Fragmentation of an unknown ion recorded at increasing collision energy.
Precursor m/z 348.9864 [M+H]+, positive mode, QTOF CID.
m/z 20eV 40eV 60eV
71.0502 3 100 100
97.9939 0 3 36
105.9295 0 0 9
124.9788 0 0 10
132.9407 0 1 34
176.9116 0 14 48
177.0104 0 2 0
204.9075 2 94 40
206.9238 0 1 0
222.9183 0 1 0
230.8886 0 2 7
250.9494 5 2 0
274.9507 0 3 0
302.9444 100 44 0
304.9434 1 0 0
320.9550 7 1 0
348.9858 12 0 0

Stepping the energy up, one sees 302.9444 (C9H8BrN2O3S+) lose its lead to 71.0502 (C4H7O+).
Fragments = 302.9444 C9H8BrN2O3S+; 204.9075 C4H2BrN2OS+; 176.9116 C3H2BrN2S+; 71.0502 C4H7O+
Formula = C11H13BrN2O4S
Name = ethyl 5-bromo-2-(oxolane-2-amido)-1,3-thiazole-4-carboxylate
Smiles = CCOC(=O)c1nc(NC(=O)C2CCCO2)sc1Br
